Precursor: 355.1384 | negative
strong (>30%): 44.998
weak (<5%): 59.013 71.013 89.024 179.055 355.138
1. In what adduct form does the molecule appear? [M+HCOO]-
2. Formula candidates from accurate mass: C13H14N10 (-0.3 ppm), C9H19FN6O5 (+0.3 ppm), C14H24F2O3S (-3.9 ppm), C16H22O6 (-4.6 ppm), C10H20F2N6OS (+4.7 ppm); 16 CHNOPSFCl formulas within 5 ppm
3. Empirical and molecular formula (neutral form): C16H22O6
4. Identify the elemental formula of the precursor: C17H23O8-
5. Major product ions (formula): 44.998 CHO2-
6. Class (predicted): Fatty Acyls
7. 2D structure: CC=CC#CC#CCCCOC1OC(CO)C(O)C(O)C1O
8. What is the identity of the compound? (2R,3R,4S,5S,6R)-2-[(E)-dec-8-en-4,6-diynoxy]-6-(hydroxymethyl)oxane-3,4,5-triol
9. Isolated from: Carthamus tinctorius, Aster koraiensis, Aster auriculatus
10. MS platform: Orbitrap ID-X
11. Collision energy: merged NCE 15/20/60
